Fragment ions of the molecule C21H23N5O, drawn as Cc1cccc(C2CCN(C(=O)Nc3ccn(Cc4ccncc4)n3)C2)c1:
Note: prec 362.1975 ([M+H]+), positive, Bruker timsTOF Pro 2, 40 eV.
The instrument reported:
low (up to 5%): 143.0859 [C11H11+] / 80.0503 [C5H6N+] / 119.0496 / 91.0550 [C7H7+] / 212.0941 [C11H10N5+] / 158.0718 [C9H8N3+]. mid (5 to 30%): 162.1284 [C11H16N+] / 105.0706 [C8H9+] / 130.0782 [C10H10+] / 122.0355 [C5H4N3O+] / 117.0702 [C9H9+]. high (over 30%): 201.0777 [C10H9N4O+] / 92.0502 [C6H6N+] / 145.1017 [C11H13+].
